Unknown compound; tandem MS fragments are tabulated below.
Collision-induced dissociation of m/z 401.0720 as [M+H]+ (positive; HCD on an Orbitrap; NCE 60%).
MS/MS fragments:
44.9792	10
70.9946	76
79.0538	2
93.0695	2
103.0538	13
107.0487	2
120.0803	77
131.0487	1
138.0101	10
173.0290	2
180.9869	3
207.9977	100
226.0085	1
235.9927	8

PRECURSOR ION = C20H18ClN2O3S+
DIAGNOSTIC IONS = 120.0803 = phenylalanine immonium
FORMULA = C20H17ClN2O3S
RDBE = 13
GROUPS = carboxylic acid, amide, benzene ring, thiazole, aryl chloride
SMILES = O=C(Cc1csc(-c2ccc(Cl)cc2)n1)NC(Cc1ccccc1)C(=O)O
